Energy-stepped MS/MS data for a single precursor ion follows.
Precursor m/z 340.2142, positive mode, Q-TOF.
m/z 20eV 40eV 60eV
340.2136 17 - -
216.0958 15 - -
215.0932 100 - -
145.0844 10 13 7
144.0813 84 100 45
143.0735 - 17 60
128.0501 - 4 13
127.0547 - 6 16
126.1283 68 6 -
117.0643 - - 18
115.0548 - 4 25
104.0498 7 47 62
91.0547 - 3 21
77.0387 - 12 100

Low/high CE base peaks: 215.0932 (C11H11N4O+) / 77.0387 (C6H5+).
- What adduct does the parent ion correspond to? [M+H]+
- Which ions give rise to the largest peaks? 215.0932 C11H11N4O+, 126.1283 C8H16N+, 104.0498 C7H6N+, 91.0547 C7H7+, 77.0387 C6H5+
- Chemical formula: C19H25N5O
- Give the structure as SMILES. CC(NC(=O)N(CC1CC1)CC1CC1)c1cn(-c2ccccc2)nn1
- What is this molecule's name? 3,3-bis(cyclopropylmethyl)-1-[1-(1-phenyl-1H-1,2,3-triazol-4-yl)ethyl]urea
